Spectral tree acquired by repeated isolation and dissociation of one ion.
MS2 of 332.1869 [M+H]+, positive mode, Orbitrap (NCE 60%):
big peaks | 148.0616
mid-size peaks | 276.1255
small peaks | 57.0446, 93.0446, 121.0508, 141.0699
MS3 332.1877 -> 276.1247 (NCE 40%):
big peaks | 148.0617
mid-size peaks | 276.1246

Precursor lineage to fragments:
C20H22N5+ -(C4H8)-> C16H14N5+
- Molecular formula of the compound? C20H21N5
- Which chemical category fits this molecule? Benzenoids > Naphthalenes
- Can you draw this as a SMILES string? CC(C)(C)n1nc(Cc2cccc3ccccc23)c2c(N)ncnc21
